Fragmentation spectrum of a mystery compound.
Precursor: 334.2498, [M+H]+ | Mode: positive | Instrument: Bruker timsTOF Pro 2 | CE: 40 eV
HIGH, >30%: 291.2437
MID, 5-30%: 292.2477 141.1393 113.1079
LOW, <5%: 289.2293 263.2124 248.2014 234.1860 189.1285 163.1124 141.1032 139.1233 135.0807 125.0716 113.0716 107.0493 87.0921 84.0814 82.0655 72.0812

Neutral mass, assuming [M+H]+: 334.2498 - 1.0073 = 333.2425 Da.
10 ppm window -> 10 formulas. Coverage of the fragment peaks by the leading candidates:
C19H31N3O2 +2.7 ppm, 91%
C14H32ClN7 +5.3 ppm, 28%
C12H28FN9O +7.3 ppm, 87%
C14H29F2N7 -8.2 ppm, 26%
Since C19H31N3O2 explains more fragment intensity than any rival, it was chosen (+2.7 ppm, RDBE 6).
Product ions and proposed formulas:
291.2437 C18H31N2O+, loss of isocyanic acid (CHNO)
234.1860 C15H24NO+, loss of C4H8N2O
141.1393 C8H17N2+, loss of C11H15NO2
113.1079 C6H13N2+, loss of C13H19NO2
87.0921 C4H11N2+, loss of C15H21NO2
Proposed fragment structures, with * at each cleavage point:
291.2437 *N1CCCN(CCCOc2cccc(C(C)(C)C)c2)CC1
141.1393 *CCCN1CCCN(*)CC1
113.1079 *CN1CCCN(*)CC1
So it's CC(C)(C)c1cccc(OCCCN2CCCN(C(N)=O)CC2)c1, which fits C19H31N3O2.
